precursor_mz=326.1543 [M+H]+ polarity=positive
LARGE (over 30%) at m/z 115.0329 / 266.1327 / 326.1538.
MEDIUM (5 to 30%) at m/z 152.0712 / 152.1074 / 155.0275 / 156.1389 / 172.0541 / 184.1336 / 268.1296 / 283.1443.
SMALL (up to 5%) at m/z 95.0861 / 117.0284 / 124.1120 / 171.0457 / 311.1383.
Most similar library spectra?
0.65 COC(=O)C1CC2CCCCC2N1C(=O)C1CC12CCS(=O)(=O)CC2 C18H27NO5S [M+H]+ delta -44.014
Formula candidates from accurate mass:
C10H18F3N7O2 (-1.2 ppm), C13H28NO4PS (-2.0 ppm), C15H23N3O3S (+3.1 ppm), C14H26Cl2FN3 (-5.4 ppm), C10H21F2N7OS (-8.0 ppm); 36 CHNOPSFCl formulas within 10 ppm
Deduce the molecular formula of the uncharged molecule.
C15H23N3O3S
What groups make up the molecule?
ester; amide; methoxy; secondary amine; thiazole
Predicted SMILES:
COC(=O)C1(NCC(=O)Nc2nc(C)cs2)CCC(C)CC1
MS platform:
Bruker timsTOF Pro 2
CE:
20 eV
CCS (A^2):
179.2
